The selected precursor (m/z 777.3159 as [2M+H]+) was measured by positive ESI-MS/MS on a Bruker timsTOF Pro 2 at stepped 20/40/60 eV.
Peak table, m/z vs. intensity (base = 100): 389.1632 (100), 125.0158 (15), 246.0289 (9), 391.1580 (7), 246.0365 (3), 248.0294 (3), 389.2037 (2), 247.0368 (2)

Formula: C21H25ClN2O3
Name: 1-[(2-chlorophenyl)methyl]-N-ethyl-N-[(oxan-4-yl)methyl]-6-oxo-1,6-dihydropyridine-3-carboxamide
Smiles: CCN(CC1CCOCC1)C(=O)c1ccc(=O)n(Cc2ccccc2Cl)c1
